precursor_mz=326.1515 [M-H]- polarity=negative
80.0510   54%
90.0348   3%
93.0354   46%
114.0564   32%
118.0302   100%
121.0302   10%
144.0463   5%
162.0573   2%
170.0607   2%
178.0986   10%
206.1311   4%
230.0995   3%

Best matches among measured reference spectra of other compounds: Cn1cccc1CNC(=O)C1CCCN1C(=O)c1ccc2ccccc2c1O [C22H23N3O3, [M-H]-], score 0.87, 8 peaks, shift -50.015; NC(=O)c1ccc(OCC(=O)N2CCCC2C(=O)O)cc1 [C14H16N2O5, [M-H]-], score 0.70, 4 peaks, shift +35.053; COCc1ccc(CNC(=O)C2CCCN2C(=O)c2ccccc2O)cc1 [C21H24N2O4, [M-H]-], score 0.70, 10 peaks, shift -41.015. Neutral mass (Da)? 327.1583. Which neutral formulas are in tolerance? C11H27ClN5O2P (-1.0 ppm), C18H21N3O3 (+1.5 ppm), C13H27F2N3S2 (-8.2 ppm), C16H20F3N3O (+9.0 ppm); 36 CHNOPSFCl formulas within 10 ppm. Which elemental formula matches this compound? C18H21N3O3. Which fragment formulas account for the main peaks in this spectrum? 206.1311 C11H16N3O-, 178.0986 C9H12N3O-, 144.0463 C9H6NO-, 121.0302 C7H5O2-, 118.0302 C7H4NO-, 93.0354 C6H5O-, 80.0510 C5H6N-. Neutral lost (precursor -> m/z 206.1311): C7H4O2. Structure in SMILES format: Cn1cccc1CNC(=O)C1CCCN1C(=O)c1ccccc1O. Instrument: Bruker timsTOF Pro 2. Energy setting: 60 eV. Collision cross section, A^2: 176.3.
